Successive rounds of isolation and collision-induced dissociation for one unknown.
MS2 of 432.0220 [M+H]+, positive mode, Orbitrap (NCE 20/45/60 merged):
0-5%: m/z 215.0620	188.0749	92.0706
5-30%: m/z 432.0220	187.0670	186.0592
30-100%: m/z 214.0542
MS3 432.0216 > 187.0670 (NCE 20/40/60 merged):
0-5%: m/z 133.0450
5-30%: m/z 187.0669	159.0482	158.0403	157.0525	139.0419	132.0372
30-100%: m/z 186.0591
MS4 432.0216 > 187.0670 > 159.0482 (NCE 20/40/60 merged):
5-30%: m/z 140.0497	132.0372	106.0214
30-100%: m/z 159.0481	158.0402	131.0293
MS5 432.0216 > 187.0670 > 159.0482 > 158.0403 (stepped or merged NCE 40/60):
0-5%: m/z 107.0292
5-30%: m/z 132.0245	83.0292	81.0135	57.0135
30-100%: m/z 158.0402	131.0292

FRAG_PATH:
C15H16FIN3O3+ -(C4H8INO3)-> C11H8FN2+ -(CH2N)-> C10H6FN+ -(H)-> C10H5FN+
Q: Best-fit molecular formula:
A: C15H15FIN3O3
Q: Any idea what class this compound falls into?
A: Pyridinecarboxylic acids and derivatives
Q: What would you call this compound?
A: Pimasertib
Q: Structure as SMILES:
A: O=C(NCC(O)CO)c1ccncc1Nc1ccc(I)cc1F
